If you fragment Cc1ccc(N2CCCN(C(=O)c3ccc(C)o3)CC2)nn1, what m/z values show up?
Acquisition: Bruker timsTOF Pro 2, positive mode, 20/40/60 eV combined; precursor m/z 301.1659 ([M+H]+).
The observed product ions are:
Ion m/z  norm. int.  label
301.167  100  C16H21N4O2+
220.130  12
219.125  14  C11H15N4O+
166.087  5  C9H12NO2+
148.089  6  C8H10N3+
122.070  7  C6H8N3+
109.029  25  C6H5O2+
CCS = 235.4
